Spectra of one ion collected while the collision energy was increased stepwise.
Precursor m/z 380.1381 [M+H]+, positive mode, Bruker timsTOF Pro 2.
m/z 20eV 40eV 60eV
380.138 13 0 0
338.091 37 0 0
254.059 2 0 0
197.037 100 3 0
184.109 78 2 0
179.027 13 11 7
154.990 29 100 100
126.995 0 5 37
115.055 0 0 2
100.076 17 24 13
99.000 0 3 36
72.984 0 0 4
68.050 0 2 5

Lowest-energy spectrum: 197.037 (C10H10ClO2+) on top. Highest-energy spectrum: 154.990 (C7H4ClO2+) on top.
{"fragments": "338.091 C15H17ClN3O4+; 197.037 C10H10ClO2+; 184.109 C8H14N3O2+; 179.027 C10H8ClO+; 154.990 C7H4ClO2+; 126.995 C6H4ClO+; 100.076 C5H10NO+; 99.000 C5H4Cl+", "formula": "C18H22ClN3O4", "smiles": "COC1CC(c2nc(C)no2)N(C(=O)c2cc(Cl)ccc2OC(C)C)C1", "name": "5-[(2R,4S)-1-[5-chloro-2-(propan-2-yloxy)benzoyl]-4-methoxypyrrolidin-2-yl]-3-methyl-1,2,4-oxadiazole"}
